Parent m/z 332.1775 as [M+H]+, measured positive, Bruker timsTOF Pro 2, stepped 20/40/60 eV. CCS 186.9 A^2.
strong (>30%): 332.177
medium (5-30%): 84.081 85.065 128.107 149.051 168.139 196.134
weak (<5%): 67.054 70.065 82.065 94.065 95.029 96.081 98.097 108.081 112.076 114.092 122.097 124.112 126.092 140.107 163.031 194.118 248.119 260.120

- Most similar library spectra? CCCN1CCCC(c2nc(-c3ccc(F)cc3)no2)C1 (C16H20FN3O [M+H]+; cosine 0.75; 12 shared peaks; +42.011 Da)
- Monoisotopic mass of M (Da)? 331.1696
- Which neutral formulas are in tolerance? C19H26NO2P (+0.3 ppm), C18H22FN3O2 (+1.9 ppm), C8H26ClN9OS (+9.9 ppm); 37 CHNOPSFCl formulas within 10 ppm
- Neutral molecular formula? C18H22FN3O2
- Ion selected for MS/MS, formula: C18H23FN3O2+
- Formula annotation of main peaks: 168.139 C10H18NO+; 149.051 C8H6FN2+; 128.107 C7H14NO+; 85.065 C5H9O+; 84.081 C5H10N+
- Any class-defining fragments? 84.081 = tetrahydropyridinium (piperidine type)
- Which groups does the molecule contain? tertiary amine; benzene ring; piperidine; aryl fluoride
- Deduced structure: Fc1cccc(-c2noc(C3CCCN(CC4CCCO4)C3)n2)c1
